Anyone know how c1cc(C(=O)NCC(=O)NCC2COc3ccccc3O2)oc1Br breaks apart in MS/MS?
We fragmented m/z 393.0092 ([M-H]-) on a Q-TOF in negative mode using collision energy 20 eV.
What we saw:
strong (>30%): 109.0285 [C6H5O2-]
medium (5-30%): 99.0203 [C3H3N2O2-] 247.0698
Ion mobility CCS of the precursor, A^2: 186.4
